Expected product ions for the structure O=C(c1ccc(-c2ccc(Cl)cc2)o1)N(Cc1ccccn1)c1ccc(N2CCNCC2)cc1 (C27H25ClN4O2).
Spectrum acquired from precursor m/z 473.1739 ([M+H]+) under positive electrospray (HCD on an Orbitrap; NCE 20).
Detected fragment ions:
BIG PEAKS [>30%]: 268.169 / 295.156 [C17H19N4O+] / 381.124 [C21H20ClN3O2+] / 473.174 [C27H26ClN4O2+] | SMALL PEAKS [<5%]: 176.118 [C10H14N3+] / 203.106 / 205.006 [C11H6ClO2+] / 339.088
